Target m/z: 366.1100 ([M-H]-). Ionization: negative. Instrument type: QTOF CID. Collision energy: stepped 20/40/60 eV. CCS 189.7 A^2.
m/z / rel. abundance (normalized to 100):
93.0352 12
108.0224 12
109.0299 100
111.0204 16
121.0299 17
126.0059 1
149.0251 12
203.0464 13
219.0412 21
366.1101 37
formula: C19H17N3O5
groups: amide; benzene ring
smiles: CCOc1ccc(-c2nonc2NC(=O)C2COc3ccccc3O2)cc1
